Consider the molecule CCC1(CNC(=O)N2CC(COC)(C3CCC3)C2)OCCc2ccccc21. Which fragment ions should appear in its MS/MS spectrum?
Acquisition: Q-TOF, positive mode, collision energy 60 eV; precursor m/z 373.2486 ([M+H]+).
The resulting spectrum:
over 30%: 77.0392,79.0549,91.0547,105.0702,128.0628,129.0701,142.0779
5 to 30%: 67.0551,81.0705,93.0705,95.0860,115.0547,141.0705,145.0892,156.1385
